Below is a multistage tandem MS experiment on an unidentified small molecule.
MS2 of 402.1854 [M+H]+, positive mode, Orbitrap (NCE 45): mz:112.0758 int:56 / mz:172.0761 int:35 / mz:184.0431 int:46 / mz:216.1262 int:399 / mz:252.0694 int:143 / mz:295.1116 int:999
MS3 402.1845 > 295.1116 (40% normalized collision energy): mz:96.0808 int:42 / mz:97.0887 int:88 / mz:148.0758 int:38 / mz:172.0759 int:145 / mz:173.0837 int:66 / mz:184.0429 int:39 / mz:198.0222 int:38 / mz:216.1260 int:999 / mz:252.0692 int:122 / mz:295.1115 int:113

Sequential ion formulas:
C21H28N3O3S+ -(C7H9N)-> C14H19N2O3S+
formula: C21H27N3O3S
smiles: Cc1cccc(CCN2CCC(C(=O)c3ccc(NS(C)(=O)=O)cc3)CC2)n1
